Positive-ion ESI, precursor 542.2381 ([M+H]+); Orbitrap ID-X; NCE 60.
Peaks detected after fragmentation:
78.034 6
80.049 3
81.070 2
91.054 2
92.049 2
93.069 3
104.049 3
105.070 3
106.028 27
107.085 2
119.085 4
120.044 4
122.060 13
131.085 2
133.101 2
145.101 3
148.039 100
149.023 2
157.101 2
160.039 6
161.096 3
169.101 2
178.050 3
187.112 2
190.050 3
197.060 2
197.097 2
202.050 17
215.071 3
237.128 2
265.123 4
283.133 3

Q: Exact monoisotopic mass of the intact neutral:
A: 541.2312
Q: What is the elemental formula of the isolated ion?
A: C29H36NO9+
Q: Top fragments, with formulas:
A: 202.050 C11H8NO3+, 160.039 C9H6NO2+, 78.034 C5H4N+
Q: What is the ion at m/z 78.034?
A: C5H4N+
Q: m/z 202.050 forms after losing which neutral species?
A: C18H28O6
Q: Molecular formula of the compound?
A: C29H35NO9
Q: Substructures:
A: ester, alcohol, pyridine
Q: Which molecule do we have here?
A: 7-deacetylpyripyropene A
Q: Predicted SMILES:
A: CC(=O)OCC1(C)C(OC(C)=O)CCC2(C)C1CC(O)C1(C)Oc3cc(-c4cccnc4)oc(=O)c3C(O)C21
Q: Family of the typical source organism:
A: Trichocomaceae
